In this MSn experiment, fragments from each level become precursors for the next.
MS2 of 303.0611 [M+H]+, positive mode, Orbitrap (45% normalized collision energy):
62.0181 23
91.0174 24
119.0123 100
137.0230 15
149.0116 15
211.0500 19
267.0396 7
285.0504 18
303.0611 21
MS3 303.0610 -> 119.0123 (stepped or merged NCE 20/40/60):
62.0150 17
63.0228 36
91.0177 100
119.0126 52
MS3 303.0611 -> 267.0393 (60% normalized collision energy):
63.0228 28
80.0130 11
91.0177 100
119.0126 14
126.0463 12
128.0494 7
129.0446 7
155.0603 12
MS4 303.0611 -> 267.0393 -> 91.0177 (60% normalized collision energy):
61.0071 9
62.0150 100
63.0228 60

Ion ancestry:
C14H11N2O6+ -(C7H8N2O4)-> C7H3O2+
C14H11N2O6+ -(H4O2)-> C14H7N2O4+ -(C8H4N2O3)-> C6H3O+
Identify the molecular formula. C14H10N2O6. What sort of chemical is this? Organoheterocyclic compounds / Azobenzenes. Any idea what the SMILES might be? O=C(O)c1cc(N=Nc2ccc(O)c(C(=O)O)c2)ccc1O. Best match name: Olsalazine.
